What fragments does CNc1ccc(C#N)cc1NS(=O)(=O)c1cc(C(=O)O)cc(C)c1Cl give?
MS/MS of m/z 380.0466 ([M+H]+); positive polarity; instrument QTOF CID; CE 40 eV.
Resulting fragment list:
MZ	Abundance
119.060	23
129.045	53
130.053	61
132.056	163
146.072	106
147.080	1000
